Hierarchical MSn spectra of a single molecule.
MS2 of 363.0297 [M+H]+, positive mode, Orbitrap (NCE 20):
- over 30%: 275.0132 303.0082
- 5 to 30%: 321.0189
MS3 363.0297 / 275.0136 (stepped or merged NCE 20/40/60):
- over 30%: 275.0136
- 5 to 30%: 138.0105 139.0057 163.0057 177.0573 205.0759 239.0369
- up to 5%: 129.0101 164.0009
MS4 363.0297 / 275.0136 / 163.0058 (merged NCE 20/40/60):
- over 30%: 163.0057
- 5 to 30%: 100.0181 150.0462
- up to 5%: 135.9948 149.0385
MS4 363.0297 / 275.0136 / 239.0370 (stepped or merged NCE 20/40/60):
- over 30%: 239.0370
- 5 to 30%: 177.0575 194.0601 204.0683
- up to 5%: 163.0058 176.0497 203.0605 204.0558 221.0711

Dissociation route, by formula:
C17H13Cl2N2O3+, minus C3H4O3 gives C14H9Cl2N2+, minus C6H5Cl gives C8H4ClN2+
C17H13Cl2N2O3+, minus C3H4O3 gives C14H9Cl2N2+, minus ClH gives C14H8ClN2+
- What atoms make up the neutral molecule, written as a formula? C17H12Cl2N2O3
- Structure, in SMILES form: CC(=O)OC1N=C(c2ccccc2Cl)c2cc(Cl)ccc2NC1=O
- Proposed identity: Lorazepam acetate
